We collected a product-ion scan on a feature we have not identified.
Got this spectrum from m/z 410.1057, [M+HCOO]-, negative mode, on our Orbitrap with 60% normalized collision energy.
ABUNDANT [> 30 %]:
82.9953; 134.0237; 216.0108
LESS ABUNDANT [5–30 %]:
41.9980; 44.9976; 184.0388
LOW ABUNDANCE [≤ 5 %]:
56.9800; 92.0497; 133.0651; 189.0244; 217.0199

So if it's [M+HCOO]-, the molecule itself is 410.1057 - 44.9982 = 365.1075 Da.
Elemental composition C21H19NO3S (-2.9 ppm, RDBE 13), picked from 53 formulas within 5 ppm.
Assigned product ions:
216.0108 C11H6NO2S-, loss of C11H14O3
134.0237 C7H4NO2-, loss of C15H16O3S
133.0651 C9H9O-, loss of C13H11NO4S
92.0497 C6H6N-, loss of C16H14O5S
82.9953 C4H3S-, loss of C18H17NO5
41.9980 CNO-, loss of C21H20O4S; cyanate
Substructures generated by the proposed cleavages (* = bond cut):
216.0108 *Oc1cccc(NC(=O)c2cccs2)c1
134.0237 *Oc1cccc(NC(*)=O)c1
133.0651 *C(=O)c1ccc(C)c(C)c1
92.0497 *Nc1cccc(*)c1
The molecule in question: N-[3-[2-(3,4-dimethylphenyl)-2-oxoethoxy]phenyl]thiophene-2-carboxamide (C21H19NO3S), SMILES Cc1ccc(C(=O)COc2cccc(NC(=O)c3cccs3)c2)cc1C.
